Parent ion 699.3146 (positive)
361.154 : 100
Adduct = [2M+Na]+
Formula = C20H22N2O3
Rdbe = 11
Instrument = Bruker timsTOF Pro 2
Collision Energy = 40 eV
Ccs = 256.2
